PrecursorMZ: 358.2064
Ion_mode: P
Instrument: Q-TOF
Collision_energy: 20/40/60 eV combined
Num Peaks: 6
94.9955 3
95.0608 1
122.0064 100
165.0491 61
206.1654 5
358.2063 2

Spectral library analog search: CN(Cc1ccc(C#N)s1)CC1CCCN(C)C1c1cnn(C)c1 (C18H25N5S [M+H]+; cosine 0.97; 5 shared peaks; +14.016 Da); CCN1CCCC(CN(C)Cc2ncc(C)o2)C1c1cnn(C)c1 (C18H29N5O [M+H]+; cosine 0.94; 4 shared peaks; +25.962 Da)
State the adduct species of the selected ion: [M+H]+
Monoisotopic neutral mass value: 357.1987
Empirical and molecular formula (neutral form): C19H27N5S
Annotation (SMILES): CCN1CCCC(CN(C)Cc2ccc(C#N)s2)C1c1cnn(C)c1
